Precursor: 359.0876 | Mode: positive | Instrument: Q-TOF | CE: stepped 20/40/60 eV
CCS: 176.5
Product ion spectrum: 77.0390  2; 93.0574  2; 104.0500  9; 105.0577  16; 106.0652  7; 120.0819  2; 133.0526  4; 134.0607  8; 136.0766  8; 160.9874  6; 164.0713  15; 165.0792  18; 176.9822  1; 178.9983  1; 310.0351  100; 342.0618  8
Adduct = [M+NH4]+
Formula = C15H13F2NO4S
Smiles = COC(=O)c1ccc(C)c(NS(=O)(=O)c2ccc(F)cc2F)c1
